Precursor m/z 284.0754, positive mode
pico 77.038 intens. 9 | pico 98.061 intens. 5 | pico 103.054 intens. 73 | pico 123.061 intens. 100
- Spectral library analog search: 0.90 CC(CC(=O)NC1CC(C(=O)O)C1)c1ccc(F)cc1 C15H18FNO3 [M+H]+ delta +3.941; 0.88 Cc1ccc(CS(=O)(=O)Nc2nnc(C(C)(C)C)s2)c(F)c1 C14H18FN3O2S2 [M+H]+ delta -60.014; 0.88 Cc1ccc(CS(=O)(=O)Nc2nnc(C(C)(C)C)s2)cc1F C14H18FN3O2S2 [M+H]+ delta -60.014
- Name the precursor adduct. [M+H]+
- Formula: C13H14FNO3S
- What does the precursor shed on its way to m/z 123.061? C5H7NO3S
- Proposed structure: Cc1cc(CS(=O)(=O)C(C)c2ccc(F)cc2)on1
- Instrument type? Bruker timsTOF Pro 2
- CE: 40 eV
- CCS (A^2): 162.9
